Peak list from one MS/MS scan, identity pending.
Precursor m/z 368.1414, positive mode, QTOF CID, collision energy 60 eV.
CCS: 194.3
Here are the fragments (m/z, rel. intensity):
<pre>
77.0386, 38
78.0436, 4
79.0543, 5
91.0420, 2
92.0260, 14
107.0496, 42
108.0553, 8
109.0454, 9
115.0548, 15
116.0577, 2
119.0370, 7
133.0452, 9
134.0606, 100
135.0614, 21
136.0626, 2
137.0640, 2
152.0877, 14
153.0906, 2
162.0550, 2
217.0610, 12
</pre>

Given [M+H]+, one obtains M = 368.1414 - 1.0073 = 367.1341 Da.
Of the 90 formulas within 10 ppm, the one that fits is C20H18FN3O3 (+2.5 ppm, RDBE 13).
Breaking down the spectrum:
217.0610 C11H9N2O3+, loss of C9H10FN
152.0877 C9H11FN+, loss of C11H8N2O3
133.0452 C9H6F+, loss of C11H13N3O3
109.0454 C7H6F+, loss of C13H13N3O3; fluorobenzyl
107.0496 C7H7O+, loss of C13H12FN3O2
79.0543 C6H7+, loss of C14H12FN3O3
77.0386 C6H5+, loss of C14H14FN3O3; phenyl
Compound: COc1ccc(-n2cc(O)c(C(=O)NC3(c4cccc(F)c4)CC3)n2)cc1; Formula: C20H18FN3O3
